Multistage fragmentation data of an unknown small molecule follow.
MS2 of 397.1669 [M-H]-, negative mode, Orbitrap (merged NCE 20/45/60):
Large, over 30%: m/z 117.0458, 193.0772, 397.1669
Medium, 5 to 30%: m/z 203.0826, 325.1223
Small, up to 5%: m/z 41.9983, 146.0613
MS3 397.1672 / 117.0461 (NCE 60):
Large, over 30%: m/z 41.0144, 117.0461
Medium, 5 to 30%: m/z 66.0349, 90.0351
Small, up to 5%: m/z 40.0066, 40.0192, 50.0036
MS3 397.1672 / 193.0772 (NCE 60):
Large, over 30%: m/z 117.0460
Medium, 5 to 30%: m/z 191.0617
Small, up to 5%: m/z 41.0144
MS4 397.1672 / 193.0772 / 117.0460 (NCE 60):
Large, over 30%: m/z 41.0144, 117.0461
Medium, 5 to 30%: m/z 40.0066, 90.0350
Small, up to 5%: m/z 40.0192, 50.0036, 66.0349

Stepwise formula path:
C24H21N4O2-, minus C17H16N2O2 gives C7H5N2-
C24H21N4O2-, minus C11H12N2O2 gives C13H9N2-, minus C6H4 gives C7H5N2-
FORMULA	C24H22N4O2
SMILES	CN(C)C(=O)Cc1ccc(NC(=O)c2ccc(-n3cnc4ccccc43)cc2)cc1
